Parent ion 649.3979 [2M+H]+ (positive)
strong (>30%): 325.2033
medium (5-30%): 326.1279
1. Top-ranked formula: C19H24N4O
2. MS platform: Bruker timsTOF Pro 2
3. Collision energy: 20 eV
4. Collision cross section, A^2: 253.8
